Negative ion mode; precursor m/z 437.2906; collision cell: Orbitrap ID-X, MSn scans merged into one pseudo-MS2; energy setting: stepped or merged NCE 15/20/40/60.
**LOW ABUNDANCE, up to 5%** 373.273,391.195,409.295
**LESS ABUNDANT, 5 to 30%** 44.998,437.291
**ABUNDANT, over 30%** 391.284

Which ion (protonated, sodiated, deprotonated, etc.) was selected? [M+HCOO]-. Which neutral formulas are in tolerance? C24H40O4 (-0.7 ppm), C25H41FS (+2.8 ppm), C17H37FN6O3 (+3.3 ppm), C21H41FO5 (-3.6 ppm), C25H36N4 (-4.1 ppm); 10 CHNOPSFCl formulas within 5 ppm. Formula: C24H40O4. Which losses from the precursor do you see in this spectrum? CH2O2 (formic acid from the adduct) to 391.284. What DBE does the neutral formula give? 5. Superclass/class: Lipids and lipid-like molecules > Steroids and steroid derivatives > Bile acids, alcohols and derivatives. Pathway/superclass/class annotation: Terpenoids > Steroids. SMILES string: CC(CCC(=O)O)C1CCC2C3C(O)CC4CC(O)CCC4(C)C3CCC12C.
